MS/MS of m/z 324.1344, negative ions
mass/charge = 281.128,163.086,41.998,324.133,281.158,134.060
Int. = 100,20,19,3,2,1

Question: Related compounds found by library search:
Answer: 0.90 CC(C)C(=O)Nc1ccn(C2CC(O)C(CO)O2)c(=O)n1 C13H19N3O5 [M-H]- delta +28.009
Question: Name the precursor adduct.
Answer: [M-H]-
Question: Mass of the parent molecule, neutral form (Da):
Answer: 325.1426
Question: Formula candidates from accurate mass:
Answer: C10H23N5O5S (-1.0 ppm), C10H20F5N3O3 (-2.5 ppm), C18H19N3O3 (-3.0 ppm); 19 CHNOPSFCl formulas within 5 ppm
Question: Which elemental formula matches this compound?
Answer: C18H19N3O3
Question: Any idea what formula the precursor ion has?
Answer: C18H18N3O3-
Question: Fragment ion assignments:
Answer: 281.128 C17H17N2O2-, 163.086 C9H11N2O-, 41.998 CNO-
Question: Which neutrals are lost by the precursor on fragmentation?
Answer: CHNO (isocyanic acid) to 281.128
Question: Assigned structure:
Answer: CN(C)C(=O)c1cccc(NC(=O)NC2COc3ccccc32)c1
Question: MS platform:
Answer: Orbitrap ID-X
Question: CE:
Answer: NCE 15%
